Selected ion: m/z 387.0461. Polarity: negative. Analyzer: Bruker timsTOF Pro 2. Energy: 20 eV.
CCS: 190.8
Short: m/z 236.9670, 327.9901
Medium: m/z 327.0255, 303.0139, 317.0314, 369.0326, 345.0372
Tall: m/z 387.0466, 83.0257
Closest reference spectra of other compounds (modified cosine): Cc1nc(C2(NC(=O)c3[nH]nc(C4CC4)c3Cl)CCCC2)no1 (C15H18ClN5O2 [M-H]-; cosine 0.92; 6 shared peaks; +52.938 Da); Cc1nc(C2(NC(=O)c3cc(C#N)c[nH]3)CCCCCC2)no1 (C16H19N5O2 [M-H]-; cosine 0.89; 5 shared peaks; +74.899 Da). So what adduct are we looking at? [M-H]-. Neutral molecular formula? C17H17BrN4O2. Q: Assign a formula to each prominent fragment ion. 369.0326 C17H14BrN4O-; 345.0372 C15H14BrN4O-; 327.0255 C15H12BrN4-; 303.0139 C14H12BrN2O-; 83.0257 C3H3N2O-. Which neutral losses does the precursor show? H2O (water) to 369.0326. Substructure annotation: amide, benzene ring, indole, aryl bromide. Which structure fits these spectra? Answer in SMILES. c1(C)nc(C2(NC(=O)c3cc4ccc(Br)cc4[nH]3)CCCC2)no1. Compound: 6-bromo-N-[1-(5-methyl-1,2,4-oxadiazol-3-yl)cyclopentyl]-1H-indole-2-carboxamide.
